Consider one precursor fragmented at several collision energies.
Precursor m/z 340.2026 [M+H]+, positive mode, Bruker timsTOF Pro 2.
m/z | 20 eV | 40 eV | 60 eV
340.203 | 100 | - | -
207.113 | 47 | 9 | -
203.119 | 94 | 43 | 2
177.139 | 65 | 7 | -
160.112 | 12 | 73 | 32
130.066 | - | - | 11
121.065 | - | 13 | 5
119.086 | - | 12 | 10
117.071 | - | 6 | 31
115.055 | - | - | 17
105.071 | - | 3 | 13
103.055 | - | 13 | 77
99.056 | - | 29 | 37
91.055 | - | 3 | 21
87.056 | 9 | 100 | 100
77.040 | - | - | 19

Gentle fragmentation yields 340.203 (C20H26N3O2+) as the main ion, while stronger fragmentation makes 87.056 (C3H7N2O+) the main ion.
1. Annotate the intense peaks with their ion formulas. 207.113 C11H15N2O2+; 203.119 C12H15N2O+; 177.139 C11H17N2+; 160.112 C11H14N+; 130.066 C9H8N+; 121.065 C8H9O+; 119.086 C9H11+; 117.071 C9H9+
2. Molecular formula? C20H25N3O2
3. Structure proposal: O=C(NCCN1CCc2ccccc2C1)NC(CO)c1ccccc1
